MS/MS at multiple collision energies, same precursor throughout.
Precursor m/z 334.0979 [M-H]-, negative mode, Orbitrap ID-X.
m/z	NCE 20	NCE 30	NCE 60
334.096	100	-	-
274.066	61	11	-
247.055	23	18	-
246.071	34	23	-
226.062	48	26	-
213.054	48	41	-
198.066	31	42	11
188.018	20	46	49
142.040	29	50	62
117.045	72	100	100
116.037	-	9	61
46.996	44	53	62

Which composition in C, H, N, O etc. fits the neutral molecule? C14H17N5O3S. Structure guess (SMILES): COC(=O)C(CCSC)NC(=O)c1ccc(-n2cnnn2)cc1.
